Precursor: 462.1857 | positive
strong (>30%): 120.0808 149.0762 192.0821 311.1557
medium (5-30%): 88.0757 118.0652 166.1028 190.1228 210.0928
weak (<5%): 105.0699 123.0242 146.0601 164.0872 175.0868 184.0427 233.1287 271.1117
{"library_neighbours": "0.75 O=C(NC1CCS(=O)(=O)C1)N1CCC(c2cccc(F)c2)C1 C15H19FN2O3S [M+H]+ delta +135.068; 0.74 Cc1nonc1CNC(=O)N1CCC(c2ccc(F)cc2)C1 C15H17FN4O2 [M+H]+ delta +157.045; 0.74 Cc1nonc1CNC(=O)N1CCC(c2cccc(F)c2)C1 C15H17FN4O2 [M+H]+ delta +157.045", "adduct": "[M+H]+", "neutral_mass": "461.1785", "formula": "C23H28FN3O4S", "fragments": "311.1557 C19H20FN2O+; 192.0821 C11H11FNO+; 149.0762 C10H10F+; 120.0808 C8H10N+; 88.0757 C4H10NO+", "rdbe": "11", "smiles": "O=S(=O)(Cc1ccccc1CNC(=O)N1CCCC1c1ccc(F)cc1)N1CCOCC1", "instrument": "Orbitrap ID-X", "collision_energy": "30% (normalized)"}
